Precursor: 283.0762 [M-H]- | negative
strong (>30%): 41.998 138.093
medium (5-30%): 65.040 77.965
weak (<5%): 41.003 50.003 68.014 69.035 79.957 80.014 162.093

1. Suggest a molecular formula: C12H16N2O4S
2. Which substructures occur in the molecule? amide, sulfonamide
3. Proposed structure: O=C(NS(=O)(=O)Cc1ccon1)C1CC2CCC1C2
4. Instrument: Orbitrap ID-X
5. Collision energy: 60% (normalized)
